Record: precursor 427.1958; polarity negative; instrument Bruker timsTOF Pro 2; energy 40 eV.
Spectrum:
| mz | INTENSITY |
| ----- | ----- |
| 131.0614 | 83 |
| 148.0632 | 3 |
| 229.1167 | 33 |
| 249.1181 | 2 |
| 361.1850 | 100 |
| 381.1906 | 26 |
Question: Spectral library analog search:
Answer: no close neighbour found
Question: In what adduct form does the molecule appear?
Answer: [M+HCOO]-
Question: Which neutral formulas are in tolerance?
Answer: C19H25F3N4O (-1.2 ppm), C24H30O2S (+2.5 ppm), C16H35ClN4S2 (-4.1 ppm), C11H27ClN10O3 (+5.2 ppm), C14H32ClN6O2P (-9.7 ppm); 66 CHNOPSFCl formulas within 10 ppm
Question: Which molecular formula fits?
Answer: C19H25F3N4O
Question: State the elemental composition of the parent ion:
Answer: C20H26F3N4O3-
Question: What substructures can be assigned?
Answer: amide, tertiary amine, benzene ring, piperidine, imidazole, trifluoromethyl
Question: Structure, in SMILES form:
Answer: Cn1c(C(C)(C)NC(=O)C2CCCN(CC(F)(F)F)C2)nc2ccccc21
Question: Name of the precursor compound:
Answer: N-[2-(1-methyl-1H-1,3-benzodiazol-2-yl)propan-2-yl]-1-(2,2,2-trifluoroethyl)piperidine-3-carboxamide
